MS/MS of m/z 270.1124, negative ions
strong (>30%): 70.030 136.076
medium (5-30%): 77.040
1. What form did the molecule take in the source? [M-H]-
2. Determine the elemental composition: C16H17NO3
3. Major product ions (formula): 136.076 C8H10NO-, 77.040 C6H5-, 70.030 C3H4NO-
4. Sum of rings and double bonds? 9
5. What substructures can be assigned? carboxylic acid; amide; benzene ring
6. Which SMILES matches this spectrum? O=C(O)c1cccc(CNC(=O)C2CC3C=CC2C3)c1
7. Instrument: Bruker timsTOF Pro 2
8. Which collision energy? 60 eV
9. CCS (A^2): 173.8
